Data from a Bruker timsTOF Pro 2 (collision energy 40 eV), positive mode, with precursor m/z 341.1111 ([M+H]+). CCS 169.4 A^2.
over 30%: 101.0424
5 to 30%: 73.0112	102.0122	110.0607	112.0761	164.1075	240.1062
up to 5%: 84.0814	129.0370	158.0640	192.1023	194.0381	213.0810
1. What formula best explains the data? C14H20N4O2S2
2. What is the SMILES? C1CC(C(=O)Nc2nncs2)CCN1C(=O)C1(SC)CCC1
